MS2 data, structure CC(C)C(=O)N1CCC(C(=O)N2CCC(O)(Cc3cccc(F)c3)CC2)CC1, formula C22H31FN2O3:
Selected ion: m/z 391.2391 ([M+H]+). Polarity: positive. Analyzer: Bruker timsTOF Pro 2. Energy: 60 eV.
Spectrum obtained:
[68.0500,2%] [77.0387,2%] [82.0653,10%] [83.0726,5%] [84.0809,66%] [94.0652,15%] [109.0452,7%] [112.0760,100%] [123.0607,4%] [135.0573,8%] [147.0607,2%] [150.0716,24%] [163.0923,12%] [192.1185,24%]
